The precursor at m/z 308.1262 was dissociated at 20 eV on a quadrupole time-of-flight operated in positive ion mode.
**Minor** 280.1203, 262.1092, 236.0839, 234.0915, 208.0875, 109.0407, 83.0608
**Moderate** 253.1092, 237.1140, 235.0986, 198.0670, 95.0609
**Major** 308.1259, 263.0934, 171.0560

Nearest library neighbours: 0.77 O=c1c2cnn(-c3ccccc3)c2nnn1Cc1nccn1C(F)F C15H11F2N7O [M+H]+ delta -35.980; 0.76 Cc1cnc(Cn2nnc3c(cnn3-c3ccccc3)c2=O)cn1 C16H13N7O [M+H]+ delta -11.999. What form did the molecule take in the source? [M+H]+. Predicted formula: C15H13N7O. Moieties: benzene ring; imidazole; pyrazole. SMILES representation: Cn1ccnc1Cn1nnc2c(cnn2-c2ccccc2)c1=O.
